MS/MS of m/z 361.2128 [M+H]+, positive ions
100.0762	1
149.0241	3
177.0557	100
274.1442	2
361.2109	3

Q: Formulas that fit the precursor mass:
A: C13H25F5N6 (-1.6 ppm), C20H28N2O4 (+1.7 ppm), C21H24N6 (-2.0 ppm), C17H32N2O4S (-7.6 ppm), C12H29FN4O7 (+9.7 ppm); 41 CHNOPSFCl formulas within 10 ppm
Q: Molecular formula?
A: C20H28N2O4
Q: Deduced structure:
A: C1COc2ccc(C(=O)N3CCCC(CN4CCOCC4)C3)cc2OC1
Q: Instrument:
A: Bruker timsTOF Pro 2
Q: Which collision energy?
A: 40 eV
Q: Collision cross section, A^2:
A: 188.9
